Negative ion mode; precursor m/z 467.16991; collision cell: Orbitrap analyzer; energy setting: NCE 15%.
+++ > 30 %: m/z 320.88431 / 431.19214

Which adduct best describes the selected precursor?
[M+Cl]-
Formula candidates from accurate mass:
C21H28N4O6 (-0.9 ppm), C15H29N8O5P (+1.5 ppm), C23H35Cl2FO2 (+1.6 ppm); 69 CHNOPSFCl formulas within 5 ppm
Determine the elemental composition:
C21H28N4O6
What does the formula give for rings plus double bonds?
10
